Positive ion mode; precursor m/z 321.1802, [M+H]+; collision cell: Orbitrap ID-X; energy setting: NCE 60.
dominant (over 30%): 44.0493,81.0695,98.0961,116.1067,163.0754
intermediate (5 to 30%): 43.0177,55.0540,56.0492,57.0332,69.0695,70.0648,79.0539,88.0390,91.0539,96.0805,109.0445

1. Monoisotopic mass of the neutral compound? 320.1736
2. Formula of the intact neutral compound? C17H24N2O4
3. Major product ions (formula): 116.1067 C6H14NO+; 98.0961 C6H12N+; 44.0493 C2H6N+
4. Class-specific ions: 91.0539 = benzyl/tropylium
5. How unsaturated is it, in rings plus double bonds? 7
6. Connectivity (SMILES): O=C(NCCc1ccc2c(c1)OCCO2)N1CCCC(CO)C1
